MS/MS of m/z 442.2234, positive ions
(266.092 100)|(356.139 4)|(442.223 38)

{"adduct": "[M+H]+", "neutral_mass": "441.2165", "candidate_formulas": "C26H35NOS2 (+0.3 ppm), C18H37ClFN5S2 (-0.4 ppm), C26H27N5O2 (-0.8 ppm), C18H29ClFN9O (-1.4 ppm), C20H32ClF4N3O (-2.0 ppm); 52 CHNOPSFCl formulas within 5 ppm", "formula": "C26H27N5O2", "precursor_ion": "C26H28N5O2+", "fragments": "356.139 C22H18N3O2+; 266.092 C15H12N3O2+", "groups": "amide, methoxy, tertiary amine, benzene ring, piperazine, pyrazole", "smiles": "COc1ccc(-n2ncc(C(=O)N3CCN(Cc4ccccc4)CC3)c2-n2cccc2)cc1", "instrument": "Orbitrap ID-X", "collision_energy": "NCE 20%"}
